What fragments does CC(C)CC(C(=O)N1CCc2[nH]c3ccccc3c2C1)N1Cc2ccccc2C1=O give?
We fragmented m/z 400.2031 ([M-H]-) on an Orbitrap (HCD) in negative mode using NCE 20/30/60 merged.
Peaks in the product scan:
strong (>30%): 159.0914 400.2008 245.1276 41.9979 130.0651 214.1222 144.0443 142.0650
medium (5-30%): 185.0705 132.0444 257.1276 227.1170 200.1066
weak (<5%): 131.0367 114.0915 202.1229
